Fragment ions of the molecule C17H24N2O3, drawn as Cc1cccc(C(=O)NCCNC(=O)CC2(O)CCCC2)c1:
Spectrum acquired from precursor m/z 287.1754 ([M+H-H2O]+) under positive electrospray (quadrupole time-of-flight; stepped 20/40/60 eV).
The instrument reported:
strong (>30%): 91.0547 119.0496 162.0916
medium (5-30%): 81.0708 109.0656 151.1232 152.1074 161.1082 179.1180
weak (<5%): 65.0392 79.0550 205.0983 287.1766
